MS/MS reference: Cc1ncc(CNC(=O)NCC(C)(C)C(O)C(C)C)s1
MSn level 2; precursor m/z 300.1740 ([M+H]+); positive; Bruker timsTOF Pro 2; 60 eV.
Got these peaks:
strong (>30%): 100.0224 [C4H6NS+] 112.0226 [C5H6NS+] 113.0303 [C5H7NS+] 155.0281 [C6H7N2OS+]
medium (5-30%): 70.9954 72.0035 86.0065 [C3H4NS+] 88.0222 127.0335 [C5H7N2S+]
weak (<5%): 97.0397 99.0140 [C4H5NS+] 115.0264
Ion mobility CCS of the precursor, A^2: 176.3
